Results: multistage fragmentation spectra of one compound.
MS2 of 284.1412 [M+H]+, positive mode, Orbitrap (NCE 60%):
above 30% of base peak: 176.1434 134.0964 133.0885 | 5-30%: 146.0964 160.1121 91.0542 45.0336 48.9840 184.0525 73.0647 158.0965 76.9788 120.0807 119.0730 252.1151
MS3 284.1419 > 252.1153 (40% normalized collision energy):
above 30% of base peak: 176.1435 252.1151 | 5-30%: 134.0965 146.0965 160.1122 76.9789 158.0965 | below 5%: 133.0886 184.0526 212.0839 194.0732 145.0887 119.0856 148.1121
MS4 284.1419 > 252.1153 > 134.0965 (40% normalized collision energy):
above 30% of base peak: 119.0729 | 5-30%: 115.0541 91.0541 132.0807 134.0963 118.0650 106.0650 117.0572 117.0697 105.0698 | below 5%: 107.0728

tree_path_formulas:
C15H23ClNO2+ -(CH4O)-> C14H19ClNO+ -(C5H7ClO)-> C9H12N+
FORMULA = C15H22ClNO2
SMILES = CCc1cccc(C)c1N(C(=O)CCl)C(C)COC
NAME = S-Metolachlor
